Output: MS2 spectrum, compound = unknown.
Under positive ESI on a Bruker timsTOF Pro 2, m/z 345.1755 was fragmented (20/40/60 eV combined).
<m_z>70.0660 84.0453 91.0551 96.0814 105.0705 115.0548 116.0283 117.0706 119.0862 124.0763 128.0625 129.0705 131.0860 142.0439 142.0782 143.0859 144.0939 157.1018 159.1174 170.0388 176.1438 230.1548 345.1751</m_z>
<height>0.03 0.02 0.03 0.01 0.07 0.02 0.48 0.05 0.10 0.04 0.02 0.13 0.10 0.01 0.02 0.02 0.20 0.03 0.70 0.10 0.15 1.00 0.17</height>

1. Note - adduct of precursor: [M+H]+
2. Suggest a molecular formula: C18H24N4OS
3. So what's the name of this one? 1-[2-(3,5-dimethylphenyl)pyrrolidin-1-yl]-3-[(5-methyl-4H-1,2,4-triazol-3-yl)sulfanyl]propan-1-one
4. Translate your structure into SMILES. Cc1cc(C)cc(C2CCCN2C(=O)CCSc2nnc(C)[nH]2)c1
